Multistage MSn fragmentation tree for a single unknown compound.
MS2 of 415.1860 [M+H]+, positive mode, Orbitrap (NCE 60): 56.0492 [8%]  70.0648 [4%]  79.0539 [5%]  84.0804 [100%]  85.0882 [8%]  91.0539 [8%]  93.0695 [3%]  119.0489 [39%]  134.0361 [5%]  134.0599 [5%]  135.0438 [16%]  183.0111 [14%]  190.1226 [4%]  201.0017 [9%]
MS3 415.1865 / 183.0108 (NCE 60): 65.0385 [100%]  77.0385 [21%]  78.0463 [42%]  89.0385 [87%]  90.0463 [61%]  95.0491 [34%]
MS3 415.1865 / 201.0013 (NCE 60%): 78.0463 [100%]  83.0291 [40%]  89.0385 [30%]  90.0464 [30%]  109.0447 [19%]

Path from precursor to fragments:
C20H29F2N2O3S+, minus C12H22F2N2 gives C8H7O3S+
Formula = C20H28F2N2O3S
Smiles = Cc1ccc(S(=O)(=O)N2CCCCC2)cc1C(=O)NCC1CCC(F)(F)CC1
